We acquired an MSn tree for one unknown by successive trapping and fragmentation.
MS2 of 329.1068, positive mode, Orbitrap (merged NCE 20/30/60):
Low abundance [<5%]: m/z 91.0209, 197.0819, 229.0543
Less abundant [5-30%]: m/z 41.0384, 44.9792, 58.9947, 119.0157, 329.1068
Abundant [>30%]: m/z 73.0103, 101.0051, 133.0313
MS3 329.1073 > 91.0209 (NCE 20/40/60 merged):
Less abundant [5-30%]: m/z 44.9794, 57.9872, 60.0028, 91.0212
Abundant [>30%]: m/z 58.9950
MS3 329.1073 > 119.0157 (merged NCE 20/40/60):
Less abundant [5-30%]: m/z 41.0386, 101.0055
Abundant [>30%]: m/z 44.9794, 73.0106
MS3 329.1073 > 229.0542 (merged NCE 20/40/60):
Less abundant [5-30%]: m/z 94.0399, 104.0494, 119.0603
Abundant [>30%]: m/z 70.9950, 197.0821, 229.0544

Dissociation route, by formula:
C16H17N4O2S+ -(C13H10N4O)-> C3H7OS+
C16H17N4O2S+ -(C12H10N4)-> C4H7O2S+
C16H17N4O2S+ -(C5H8O2)-> C11H9N4S+
ADDUCT: [M+H]+
FORMULA: C16H16N4O2S
SMILES: COC(=O)CC(C)Sc1ccc2nnc(-c3ccccc3)n2n1
